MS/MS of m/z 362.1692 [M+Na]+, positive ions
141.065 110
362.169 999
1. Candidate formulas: C12H21F4N7 (+1.5 ppm), C17H21N7O (-2.3 ppm), C14H30NO6P (-3.2 ppm); 17 CHNOPSFCl formulas within 5 ppm
2. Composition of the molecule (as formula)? C17H21N7O
3. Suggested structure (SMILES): CCn1ccc(C(=O)N2CCCN(c3nnc4ccccn34)CC2)n1
4. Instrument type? Orbitrap ID-X
5. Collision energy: NCE 45
